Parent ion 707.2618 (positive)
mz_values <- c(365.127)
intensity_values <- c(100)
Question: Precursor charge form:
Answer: [2M+Na]+
Question: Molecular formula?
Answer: C22H18N2O2
Question: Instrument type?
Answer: Bruker timsTOF Pro 2
Question: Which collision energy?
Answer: 20 eV
Question: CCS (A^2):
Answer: 247.2
